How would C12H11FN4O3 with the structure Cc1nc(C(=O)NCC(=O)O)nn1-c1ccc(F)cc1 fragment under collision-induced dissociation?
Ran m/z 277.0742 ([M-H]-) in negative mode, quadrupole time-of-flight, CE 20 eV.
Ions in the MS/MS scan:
big peaks (>30%) | 176.0630 [C9H7FN3-], 277.0746 [C12H10FN4O3-]
mid-size peaks (5-30%) | 100.0036 [C3H2NO3-]
small peaks (<5%) | 135.0356
